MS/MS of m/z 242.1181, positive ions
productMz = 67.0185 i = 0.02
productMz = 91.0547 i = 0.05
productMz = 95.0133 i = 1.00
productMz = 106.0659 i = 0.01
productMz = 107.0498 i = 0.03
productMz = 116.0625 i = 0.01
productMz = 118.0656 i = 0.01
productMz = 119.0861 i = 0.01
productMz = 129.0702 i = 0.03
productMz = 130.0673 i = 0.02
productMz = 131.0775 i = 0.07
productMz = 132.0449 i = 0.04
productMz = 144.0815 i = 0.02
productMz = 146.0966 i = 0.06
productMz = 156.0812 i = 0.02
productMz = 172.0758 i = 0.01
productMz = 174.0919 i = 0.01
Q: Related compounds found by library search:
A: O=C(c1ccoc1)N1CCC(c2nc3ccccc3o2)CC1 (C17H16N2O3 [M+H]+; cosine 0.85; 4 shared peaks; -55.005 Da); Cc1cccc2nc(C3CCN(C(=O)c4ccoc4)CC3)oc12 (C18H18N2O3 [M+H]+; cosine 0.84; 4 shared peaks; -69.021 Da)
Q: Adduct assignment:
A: [M+H]+
Q: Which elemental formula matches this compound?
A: C15H15NO2
Q: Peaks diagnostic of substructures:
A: 91.0547 = benzyl/tropylium
Q: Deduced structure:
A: O=C(Nc1cccc2c1CCCC2)c1ccoc1
Q: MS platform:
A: Bruker timsTOF Pro 2
Q: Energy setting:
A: 40 eV
Q: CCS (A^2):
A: 154.4
